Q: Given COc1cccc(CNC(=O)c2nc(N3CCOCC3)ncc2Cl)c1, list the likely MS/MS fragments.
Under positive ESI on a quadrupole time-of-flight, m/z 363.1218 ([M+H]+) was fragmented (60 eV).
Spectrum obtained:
s, over 30%: [121.066,91.055]
m, 5 to 30%: [106.042,78.047,77.039,65.039]
w, up to 5%: [127.006]
Ion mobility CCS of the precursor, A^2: 190.4
